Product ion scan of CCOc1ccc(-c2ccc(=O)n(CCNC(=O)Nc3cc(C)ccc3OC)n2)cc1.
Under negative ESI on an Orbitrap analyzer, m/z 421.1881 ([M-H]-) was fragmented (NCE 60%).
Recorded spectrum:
```
41.998:0.88
44.998:0.60
121.053:1.00
186.043:0.89
```
